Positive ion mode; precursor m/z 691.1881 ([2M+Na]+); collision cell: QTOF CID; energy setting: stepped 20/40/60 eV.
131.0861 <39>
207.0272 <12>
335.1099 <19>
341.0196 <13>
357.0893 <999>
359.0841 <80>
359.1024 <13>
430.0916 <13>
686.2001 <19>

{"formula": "C16H18N2O4S", "precursor_ion": "C32H36N4NaO8S2+", "fragments": "131.0861 C10H11+", "smiles": "N(C)S(=O)(=O)c1cc(C(=O)NC2CCc3c(C)cccc32)co1"}
